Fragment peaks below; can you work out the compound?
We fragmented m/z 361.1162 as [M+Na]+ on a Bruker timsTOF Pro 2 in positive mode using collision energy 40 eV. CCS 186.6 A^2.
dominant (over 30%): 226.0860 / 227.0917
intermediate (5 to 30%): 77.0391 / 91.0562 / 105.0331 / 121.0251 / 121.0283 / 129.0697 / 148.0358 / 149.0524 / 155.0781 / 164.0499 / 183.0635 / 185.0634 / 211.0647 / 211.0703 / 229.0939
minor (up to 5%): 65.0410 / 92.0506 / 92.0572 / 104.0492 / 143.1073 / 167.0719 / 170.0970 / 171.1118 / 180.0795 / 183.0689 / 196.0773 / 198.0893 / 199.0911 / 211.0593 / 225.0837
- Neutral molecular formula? C19H18N2O4
- Structural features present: amide; methoxy; benzene ring
- Proper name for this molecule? 5-(methoxymethyl)-N-methyl-N-(2-phenoxyphenyl)-1,2-oxazole-3-carboxamide
- Connectivity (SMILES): COCc1cc(C(=O)N(C)c2ccccc2Oc2ccccc2)no1
